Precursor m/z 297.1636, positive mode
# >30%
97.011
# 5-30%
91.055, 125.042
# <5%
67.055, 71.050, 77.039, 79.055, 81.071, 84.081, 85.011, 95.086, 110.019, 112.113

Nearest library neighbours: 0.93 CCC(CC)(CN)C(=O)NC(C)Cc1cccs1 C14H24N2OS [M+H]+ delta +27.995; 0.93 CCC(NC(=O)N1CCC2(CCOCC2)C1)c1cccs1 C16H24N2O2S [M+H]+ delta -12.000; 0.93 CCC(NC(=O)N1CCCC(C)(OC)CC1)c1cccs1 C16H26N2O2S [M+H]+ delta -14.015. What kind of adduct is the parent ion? [M+H]+. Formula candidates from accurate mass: C15H24N2O2S (+1.6 ppm), C15H21FN2O3 (+9.1 ppm), C12H26Cl2N4 (+9.7 ppm); 24 CHNOPSFCl formulas within 10 ppm. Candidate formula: C15H24N2O2S. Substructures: alcohol; urea; pyrrolidine; thiophene. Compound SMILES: CCC(NC(=O)N1CCCC1(CC)CO)c1cccs1. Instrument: Bruker timsTOF Pro 2. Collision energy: 60 eV. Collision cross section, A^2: 170.7.
